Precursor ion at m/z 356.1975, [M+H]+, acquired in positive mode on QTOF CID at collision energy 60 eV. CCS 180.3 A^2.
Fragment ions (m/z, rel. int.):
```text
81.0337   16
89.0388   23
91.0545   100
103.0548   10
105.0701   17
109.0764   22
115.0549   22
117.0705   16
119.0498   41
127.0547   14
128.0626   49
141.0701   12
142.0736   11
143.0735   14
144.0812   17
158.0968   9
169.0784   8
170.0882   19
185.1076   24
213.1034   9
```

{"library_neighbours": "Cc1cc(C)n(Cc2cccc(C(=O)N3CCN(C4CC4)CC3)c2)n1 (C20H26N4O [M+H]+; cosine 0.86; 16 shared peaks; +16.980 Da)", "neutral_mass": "355.1896", "formula": "C20H25N3O3", "smiles": "Cc1cc(C)n(Cc2cccc(C(=O)N3CCOCC34CCOC4)c2)n1"}
